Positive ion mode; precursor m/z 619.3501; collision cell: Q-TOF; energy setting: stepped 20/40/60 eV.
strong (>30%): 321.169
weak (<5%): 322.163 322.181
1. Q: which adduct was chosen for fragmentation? [2M+Na]+
2. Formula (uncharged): C17H22N4O
3. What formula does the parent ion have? C34H44N8NaO2+
4. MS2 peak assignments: 321.169 C17H22N4NaO+
